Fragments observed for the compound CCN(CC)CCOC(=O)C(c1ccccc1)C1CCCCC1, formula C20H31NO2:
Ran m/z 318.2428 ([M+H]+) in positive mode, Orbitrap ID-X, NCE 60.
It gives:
44.0494:47 [C2H6N+]  55.0541:61 [C4H7+]  72.0805:72 [C4H10N+]
81.0697:45 [C6H9+]  83.0853:31 [C6H11+]  91.0540:1000 [C7H7+]
95.0853:63 [C7H11+]  100.1119:136 [C6H14N+]  105.0698:101 [C8H9+]
117.0698:26 [C9H9+]  163.0755:130 [C10H11O2+]
